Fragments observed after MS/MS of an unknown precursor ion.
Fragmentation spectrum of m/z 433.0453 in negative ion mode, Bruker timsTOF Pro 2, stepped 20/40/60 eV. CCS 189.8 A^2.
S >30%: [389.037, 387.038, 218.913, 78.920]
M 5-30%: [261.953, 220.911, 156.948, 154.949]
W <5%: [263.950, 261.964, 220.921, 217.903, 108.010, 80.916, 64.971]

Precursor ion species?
[M+HCOO]-
Determine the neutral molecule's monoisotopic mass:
388.0456
Which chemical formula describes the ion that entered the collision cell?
C16H22BrN2O5S-
Formula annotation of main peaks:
387.038 C15H20BrN2O3S-; 218.913 C6H4BrO2S-; 78.920 Br-
What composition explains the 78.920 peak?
Br-
From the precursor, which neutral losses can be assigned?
CH2O2 (formic acid from the adduct) to 387.038
Which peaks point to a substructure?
78.920 = bromide
Formula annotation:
C15H21BrN2O3S
Hydrogen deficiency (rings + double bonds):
6
Substructure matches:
amide, sulfonamide, benzene ring, aryl bromide
Give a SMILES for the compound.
S(=O)(=O)(c1cc(C(=O)NC2CCCCC2)ccc1Br)N(C)C
